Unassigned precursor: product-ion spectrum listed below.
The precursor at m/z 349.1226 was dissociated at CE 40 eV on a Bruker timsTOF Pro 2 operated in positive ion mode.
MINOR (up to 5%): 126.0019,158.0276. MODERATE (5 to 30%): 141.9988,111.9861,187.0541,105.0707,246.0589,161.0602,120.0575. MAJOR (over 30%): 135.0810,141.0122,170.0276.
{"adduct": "[M+H]+", "formula": "C17H20N2O4S", "groups": "ester, amide, methoxy, benzene ring, thiazole", "smiles": "CCOC(=O)c1csc(CNC(=O)Cc2ccc(C)c(OC)c2)n1"}
